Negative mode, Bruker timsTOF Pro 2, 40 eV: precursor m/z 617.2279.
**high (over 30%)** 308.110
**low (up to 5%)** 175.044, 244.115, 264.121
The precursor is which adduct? [2M-H]-
Neutral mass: 309.1176
What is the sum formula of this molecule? C16H17F2NO3
Can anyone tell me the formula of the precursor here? C32H33F4N2O6-
What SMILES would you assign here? O=C(O)C1CCN(C(=O)C2CC2c2ccc(F)cc2F)CC1
